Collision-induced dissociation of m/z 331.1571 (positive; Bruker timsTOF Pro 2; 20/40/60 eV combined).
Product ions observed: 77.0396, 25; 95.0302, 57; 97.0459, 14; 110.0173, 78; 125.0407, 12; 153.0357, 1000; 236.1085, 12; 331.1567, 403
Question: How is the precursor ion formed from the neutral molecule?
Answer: [M+H]+
Question: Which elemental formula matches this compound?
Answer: C17H19FN4O2
Question: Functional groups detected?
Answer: amide, methoxy, aniline nitrogen, benzene ring, piperidine, aryl fluoride
Question: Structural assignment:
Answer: COc1ccc(C(=O)N2CCC(Nc3cccnn3)CC2)c(F)c1
